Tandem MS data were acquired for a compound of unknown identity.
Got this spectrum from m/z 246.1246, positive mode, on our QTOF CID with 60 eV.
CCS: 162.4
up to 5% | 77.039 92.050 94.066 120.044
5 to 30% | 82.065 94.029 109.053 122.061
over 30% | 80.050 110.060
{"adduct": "[M+H]+", "formula": "C13H15N3O2", "smiles": "Cc1ncccc1OCc1nnc(C2CCC2)o1"}
